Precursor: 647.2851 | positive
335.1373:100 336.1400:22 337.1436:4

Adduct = [2M+Na]+
Formula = C18H20N2O3
Fragments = 335.1373 C18H20N2NaO3+
Instrument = Bruker timsTOF Pro 2
Collision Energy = 20 eV
Ccs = 254.2
